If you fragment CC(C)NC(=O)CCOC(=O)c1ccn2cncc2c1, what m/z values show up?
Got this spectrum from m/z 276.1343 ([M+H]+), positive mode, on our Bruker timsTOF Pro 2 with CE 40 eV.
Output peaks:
MZ: 72.0449, 80.0498, 108.0448, 114.0916, 136.0400, 163.0508
int: 4.5, 3.1, 6.1, 3.0, 100.0, 98.0
